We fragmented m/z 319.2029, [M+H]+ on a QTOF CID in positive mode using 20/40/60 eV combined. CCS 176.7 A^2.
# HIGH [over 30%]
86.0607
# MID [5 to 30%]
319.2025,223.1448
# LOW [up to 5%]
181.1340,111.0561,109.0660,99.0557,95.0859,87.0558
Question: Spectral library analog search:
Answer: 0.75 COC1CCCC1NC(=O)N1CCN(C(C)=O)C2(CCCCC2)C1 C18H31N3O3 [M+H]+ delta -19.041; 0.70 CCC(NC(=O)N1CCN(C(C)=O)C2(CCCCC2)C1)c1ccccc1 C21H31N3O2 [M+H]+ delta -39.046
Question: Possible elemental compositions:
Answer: C16H31O4P (-1.2 ppm), C18H26N2O3 (+4.0 ppm), C8H24F2N8O3 (+5.3 ppm), C15H27F5O (-8.1 ppm), C18H29ClF2 (+9.5 ppm); 19 CHNOPSFCl formulas within 10 ppm
Question: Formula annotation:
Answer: C18H26N2O3
Question: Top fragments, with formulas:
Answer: 223.1448 C12H19N2O2+; 181.1340 C10H17N2O+; 86.0607 C4H8NO+
Question: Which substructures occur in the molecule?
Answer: urea; morpholine; furan
Question: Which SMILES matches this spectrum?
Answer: CCc1ccc(C2COCCN2C(=O)NCCC2=CCCC2)o1
